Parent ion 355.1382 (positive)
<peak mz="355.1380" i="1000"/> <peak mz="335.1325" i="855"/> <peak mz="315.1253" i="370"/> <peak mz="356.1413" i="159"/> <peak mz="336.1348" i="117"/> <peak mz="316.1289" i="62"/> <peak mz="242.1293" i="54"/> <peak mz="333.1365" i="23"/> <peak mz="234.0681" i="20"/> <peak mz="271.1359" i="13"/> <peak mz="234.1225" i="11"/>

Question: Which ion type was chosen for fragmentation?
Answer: [M+H]+
Question: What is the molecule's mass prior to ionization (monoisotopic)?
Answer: 354.1304
Question: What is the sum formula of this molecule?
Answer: C16H17F3N4O2
Question: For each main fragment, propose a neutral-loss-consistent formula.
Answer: 335.1325 C16H17F2N4O2+, 315.1253 C16H16FN4O2+
Question: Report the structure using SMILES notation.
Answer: Cn1cc(C(F)(F)F)nc1C1CCCN(C(=O)c2cccc(=O)[nH]2)C1
Question: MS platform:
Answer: Bruker timsTOF Pro 2
Question: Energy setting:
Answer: 20 eV
Question: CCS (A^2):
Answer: 174.7
